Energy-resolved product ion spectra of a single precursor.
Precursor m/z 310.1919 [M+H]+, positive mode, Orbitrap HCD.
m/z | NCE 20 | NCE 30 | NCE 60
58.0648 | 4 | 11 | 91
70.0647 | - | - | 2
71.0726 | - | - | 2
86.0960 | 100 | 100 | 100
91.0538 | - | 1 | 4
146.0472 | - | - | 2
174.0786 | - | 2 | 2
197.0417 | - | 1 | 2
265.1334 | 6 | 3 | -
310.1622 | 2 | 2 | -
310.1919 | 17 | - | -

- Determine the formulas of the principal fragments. 86.0960 C5H12N+; 58.0648 C3H8N+
- Molecular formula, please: C19H23N3O
- Predicted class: Benzopyrazoles / Indazoles
- Assigned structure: CN(C)CCCOc1nn(Cc2ccccc2)c2ccccc12
- So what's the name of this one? Benzydamine
